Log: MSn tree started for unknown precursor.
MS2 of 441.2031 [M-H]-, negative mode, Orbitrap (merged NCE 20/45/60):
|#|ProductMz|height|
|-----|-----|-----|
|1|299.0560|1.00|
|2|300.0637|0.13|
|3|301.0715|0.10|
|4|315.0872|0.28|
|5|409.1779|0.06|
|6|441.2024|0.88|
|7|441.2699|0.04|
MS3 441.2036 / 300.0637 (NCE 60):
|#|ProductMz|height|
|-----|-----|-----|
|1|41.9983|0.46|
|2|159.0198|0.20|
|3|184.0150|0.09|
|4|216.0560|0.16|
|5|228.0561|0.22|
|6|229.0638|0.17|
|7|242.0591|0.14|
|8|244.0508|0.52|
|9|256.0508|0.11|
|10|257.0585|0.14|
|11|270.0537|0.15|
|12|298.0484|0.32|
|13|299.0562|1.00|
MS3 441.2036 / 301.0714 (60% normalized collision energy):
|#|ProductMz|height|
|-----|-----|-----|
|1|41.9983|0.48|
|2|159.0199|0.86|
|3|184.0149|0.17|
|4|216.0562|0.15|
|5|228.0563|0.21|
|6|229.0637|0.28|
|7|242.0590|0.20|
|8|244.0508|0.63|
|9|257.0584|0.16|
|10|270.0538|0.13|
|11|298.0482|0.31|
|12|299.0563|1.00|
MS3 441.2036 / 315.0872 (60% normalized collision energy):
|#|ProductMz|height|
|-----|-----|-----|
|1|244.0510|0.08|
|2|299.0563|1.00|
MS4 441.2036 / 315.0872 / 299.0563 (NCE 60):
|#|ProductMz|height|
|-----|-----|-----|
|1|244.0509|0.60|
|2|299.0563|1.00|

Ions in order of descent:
C25H25N6O2-, minus C8H17N2 gives C17H8N4O2-
C25H25N6O2-, minus C8H16N2 gives C17H9N4O2-
C25H25N6O2-, minus C7H14N2 gives C18H11N4O2-, minus CH4 gives C17H7N4O2-
{"formula": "C25H26N6O2", "smiles": "C#Cc1cccc(Nc2ncnc3cc(OC)c(NC(=O)N4CC5CCN(C)C5C4)cc23)c1", "name": "Theliatinib"}
